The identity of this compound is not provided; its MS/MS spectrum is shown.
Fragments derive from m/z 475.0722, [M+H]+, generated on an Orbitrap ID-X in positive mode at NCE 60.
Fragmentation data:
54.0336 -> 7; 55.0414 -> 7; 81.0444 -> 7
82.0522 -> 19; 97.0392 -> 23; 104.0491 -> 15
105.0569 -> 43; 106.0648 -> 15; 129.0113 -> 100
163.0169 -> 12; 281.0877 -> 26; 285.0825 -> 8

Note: [M+H]+ assumed; M = 475.0722 - 1.0073 = 474.0649 Da.
formula_candidates=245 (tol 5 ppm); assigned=C18H17F3N4O4S2; error=+1.2 ppm; rdbe=11
Product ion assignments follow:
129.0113 C4H5N2OS+, loss of C14H13F3N2O3S
106.0648 C7H8N+, loss of C11H10F3N3O4S2
104.0491 C7H6N+, loss of C11H12F3N3O4S2
82.0522 C4H6N2+, loss of C14H12F3N2O4S2
81.0444 C4H5N2+, loss of C14H13F3N2O4S2
Assign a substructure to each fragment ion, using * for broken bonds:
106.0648 *Nc1ccc(C)c(*)c1
104.0491 *Nc1ccc(C)c(*)c1
82.0522 *c1ccn(C)n1
81.0444 *c1ccn(C)n1
Result: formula C18H17F3N4O4S2, SMILES Cc1ccc(NS(=O)(=O)c2ccn(C)n2)cc1S(=O)(=O)Nc1cccc(C(F)(F)F)c1
